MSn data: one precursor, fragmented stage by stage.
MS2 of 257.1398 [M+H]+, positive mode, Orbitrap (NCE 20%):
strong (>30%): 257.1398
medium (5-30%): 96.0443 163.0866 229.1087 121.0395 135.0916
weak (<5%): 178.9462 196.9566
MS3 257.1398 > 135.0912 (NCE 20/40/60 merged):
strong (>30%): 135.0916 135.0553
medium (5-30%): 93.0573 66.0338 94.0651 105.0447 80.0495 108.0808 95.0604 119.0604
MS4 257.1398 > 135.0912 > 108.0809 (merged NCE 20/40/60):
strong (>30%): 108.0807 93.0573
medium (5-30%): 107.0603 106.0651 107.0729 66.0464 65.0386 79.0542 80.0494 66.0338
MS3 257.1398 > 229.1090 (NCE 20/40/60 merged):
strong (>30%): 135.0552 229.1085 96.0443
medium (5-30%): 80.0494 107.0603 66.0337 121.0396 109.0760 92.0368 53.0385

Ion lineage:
C14H17N4O+ -(C6H6N2O)-> C8H11N2+ -(CHN)-> C7H10N+
C14H17N4O+ -(C2H4)-> C12H13N4O+
1. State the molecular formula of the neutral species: C14H16N4O
2. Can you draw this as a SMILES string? Cn1ncc(C2CCC2)c1C(=O)Nc1ccncc1
